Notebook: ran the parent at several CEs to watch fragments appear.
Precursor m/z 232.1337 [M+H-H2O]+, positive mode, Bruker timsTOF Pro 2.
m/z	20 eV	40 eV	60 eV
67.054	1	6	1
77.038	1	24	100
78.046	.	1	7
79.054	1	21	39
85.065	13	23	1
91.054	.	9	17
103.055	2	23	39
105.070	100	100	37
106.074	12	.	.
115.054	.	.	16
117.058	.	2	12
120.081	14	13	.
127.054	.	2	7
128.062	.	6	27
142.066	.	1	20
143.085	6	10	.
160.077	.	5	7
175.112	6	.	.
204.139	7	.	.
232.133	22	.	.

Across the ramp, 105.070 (C8H9+) is the base peak at the low end and 77.038 (C6H5+) at the high end.
- For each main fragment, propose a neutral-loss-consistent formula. 142.066 C10H8N+, 120.081 C8H10N+, 117.058 C8H7N+, 105.070 C8H9+, 103.055 C8H7+, 91.054 C7H7+, 85.065 C5H9O+, 79.054 C6H7+
- From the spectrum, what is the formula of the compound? C14H19NO3
- Annotation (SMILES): O=C(NCc1cccc(CO)c1)C1CCCCO1
